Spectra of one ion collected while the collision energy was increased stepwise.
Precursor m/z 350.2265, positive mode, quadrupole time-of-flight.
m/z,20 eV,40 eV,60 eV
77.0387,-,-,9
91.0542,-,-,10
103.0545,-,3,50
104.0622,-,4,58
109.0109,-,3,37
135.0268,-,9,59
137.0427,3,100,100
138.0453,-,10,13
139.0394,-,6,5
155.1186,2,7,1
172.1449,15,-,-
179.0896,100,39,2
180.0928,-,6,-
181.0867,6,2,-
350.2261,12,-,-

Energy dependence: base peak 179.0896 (C11H15S+) at low CE -> 137.0427 (C8H9S+) at high CE.
{"adduct": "[M+H]+", "fragments": "179.0896 C11H15S+; 172.1449 C8H18N3O+; 137.0427 C8H9S+; 135.0268 C8H7S+; 109.0109 C6H5S+; 104.0622 C8H8+; 103.0545 C8H7+", "formula": "C19H31N3OS", "smiles": "CC(C)Sc1ccc(C(C)NC(=O)N2CCC(CN(C)C)C2)cc1", "name": "3-[(dimethylamino)methyl]-N-{1-[4-(propan-2-ylsulfanyl)phenyl]ethyl}pyrrolidine-1-carboxamide"}
